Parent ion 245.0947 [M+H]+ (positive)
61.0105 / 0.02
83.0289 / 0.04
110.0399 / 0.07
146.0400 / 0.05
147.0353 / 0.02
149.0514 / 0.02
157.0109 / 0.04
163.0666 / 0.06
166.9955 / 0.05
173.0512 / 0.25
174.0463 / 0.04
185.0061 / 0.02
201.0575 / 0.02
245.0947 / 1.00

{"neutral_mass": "244.0873", "candidate_formulas": "C13H12F4 (-0.4 ppm), C11H9FN6 (+0.6 ppm), C9H18ClFO4 (-1.4 ppm); 12 CHNOPSFCl formulas within 5 ppm", "formula": "C11H9FN6", "fragments": "110.0399 C6H5FN+", "groups": "aniline nitrogen; benzene ring; pyrazole; pyrimidine; aryl fluoride", "smiles": "Nc1ncnc2n[nH]c(Nc3ccc(F)cc3)c12", "instrument": "Orbitrap ID-X", "collision_energy": "NCE 20/45/60 merged"}
